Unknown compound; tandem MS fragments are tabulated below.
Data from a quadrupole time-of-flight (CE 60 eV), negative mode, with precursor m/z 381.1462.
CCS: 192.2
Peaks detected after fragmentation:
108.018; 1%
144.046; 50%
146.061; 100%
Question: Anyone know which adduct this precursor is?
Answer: [M-H]-
Question: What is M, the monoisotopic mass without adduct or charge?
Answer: 382.1529
Question: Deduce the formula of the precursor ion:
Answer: C21H21N2O5-
Question: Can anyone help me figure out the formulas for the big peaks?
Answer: 146.061 C9H8NO-; 144.046 C9H6NO-
Question: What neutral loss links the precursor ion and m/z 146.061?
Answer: C12H13NO4
Question: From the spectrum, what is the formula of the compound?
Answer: C21H22N2O5
Question: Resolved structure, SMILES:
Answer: COc1ccc(CNC(=O)CCN2C(=O)CCc3ccccc32)cc1C(=O)O
Question: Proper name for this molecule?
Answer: 2-methoxy-5-{[3-(2-oxo-1,2,3,4-tetrahydroquinolin-1-yl)propanamido]methyl}benzoic acid
